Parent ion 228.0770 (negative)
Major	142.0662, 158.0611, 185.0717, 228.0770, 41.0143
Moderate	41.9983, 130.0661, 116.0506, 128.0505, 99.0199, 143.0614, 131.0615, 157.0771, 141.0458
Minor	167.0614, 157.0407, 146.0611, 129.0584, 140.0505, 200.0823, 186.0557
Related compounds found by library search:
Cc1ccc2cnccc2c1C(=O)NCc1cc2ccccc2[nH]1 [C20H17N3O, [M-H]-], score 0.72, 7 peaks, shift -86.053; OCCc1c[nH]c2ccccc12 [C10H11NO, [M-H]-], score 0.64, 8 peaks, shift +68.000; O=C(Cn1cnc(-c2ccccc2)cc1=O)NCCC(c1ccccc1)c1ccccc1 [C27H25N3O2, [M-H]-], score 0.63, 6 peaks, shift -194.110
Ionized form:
[M-H]-
Possible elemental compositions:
C7H12ClN7 (0.0 ppm), C9H15ClF3N (-1.0 ppm), C7H11F4N3O (+2.0 ppm), C12H11N3O2 (-3.7 ppm)
Neutral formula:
C12H11N3O2
Which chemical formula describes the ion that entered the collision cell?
C12H10N3O2-
What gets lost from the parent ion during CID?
CHNO (isocyanic acid) to 185.0717
Write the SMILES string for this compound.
c1(CC2OC(N)=NC2=O)c[nH]c2ccccc12
What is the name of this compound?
(5R)-2-imino-5-(1H-indol-3-ylmethyl)-5H-1,3-oxazol-4-ol
MS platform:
Orbitrap ID-X, MSn scans merged into one pseudo-MS2
CE:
stepped or merged NCE 20/30/40/60
